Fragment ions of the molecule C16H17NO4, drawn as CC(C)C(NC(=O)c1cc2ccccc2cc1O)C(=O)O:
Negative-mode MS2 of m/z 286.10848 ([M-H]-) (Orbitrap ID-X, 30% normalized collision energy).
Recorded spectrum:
[143.04906, 633] <C10H7O->
[171.04379, 121] <C11H7O2->
[173.05937, 103] <C11H9O2->
[242.11684, 999] <C15H16NO2->
[286.10651, 20] <C16H16NO4->
